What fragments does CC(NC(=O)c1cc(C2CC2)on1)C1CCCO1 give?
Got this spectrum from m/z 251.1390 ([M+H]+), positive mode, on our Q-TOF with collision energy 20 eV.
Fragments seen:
[79.0547[2.0] 81.0702[18.6] 99.0808[100.0] 136.0398[14.8] 153.0665[55.8] 179.0820[11.9] 251.1393[60.3]]
Ion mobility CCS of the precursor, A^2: 157.3
